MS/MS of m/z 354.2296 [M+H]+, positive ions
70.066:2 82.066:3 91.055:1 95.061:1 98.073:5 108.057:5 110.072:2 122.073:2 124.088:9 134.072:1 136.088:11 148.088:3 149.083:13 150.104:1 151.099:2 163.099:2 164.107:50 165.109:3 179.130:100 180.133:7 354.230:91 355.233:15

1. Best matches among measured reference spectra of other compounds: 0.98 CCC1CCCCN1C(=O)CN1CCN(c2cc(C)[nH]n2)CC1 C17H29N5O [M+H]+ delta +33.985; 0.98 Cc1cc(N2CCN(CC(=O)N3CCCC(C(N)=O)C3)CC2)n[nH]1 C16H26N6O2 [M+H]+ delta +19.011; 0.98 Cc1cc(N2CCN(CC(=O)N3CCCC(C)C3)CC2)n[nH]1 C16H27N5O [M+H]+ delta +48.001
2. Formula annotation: C20H27N5O
3. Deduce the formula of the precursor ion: C20H28N5O+
4. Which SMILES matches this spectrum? Cc1cc(N2CCN(CC(=O)N(Cc3ccccc3)C3CC3)CC2)n[nH]1
5. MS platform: Bruker timsTOF Pro 2
6. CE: stepped 20/40/60 eV
7. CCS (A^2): 193.0
